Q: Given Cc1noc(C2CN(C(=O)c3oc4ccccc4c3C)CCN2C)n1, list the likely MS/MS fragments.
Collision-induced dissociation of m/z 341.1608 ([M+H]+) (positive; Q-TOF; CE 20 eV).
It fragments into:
large [30-100%]: [131.0500 [C9H7O+] / 173.0945]
medium [5-30%]: [83.0388 / 77.0604 / 305.0712 / 231.1325 / 145.0008]
small [0-5%]: [168.1261 / 203.0864]
Ion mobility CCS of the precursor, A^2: 262.2
